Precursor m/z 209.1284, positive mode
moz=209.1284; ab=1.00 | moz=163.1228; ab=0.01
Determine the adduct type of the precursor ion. [M+H]+
Determine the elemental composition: C11H16N2O2
Propose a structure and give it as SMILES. CC(C)c1nc2c([nH]1)CC(C(=O)O)CC2
Instrument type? Orbitrap ID-X
Which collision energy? 20% (normalized)
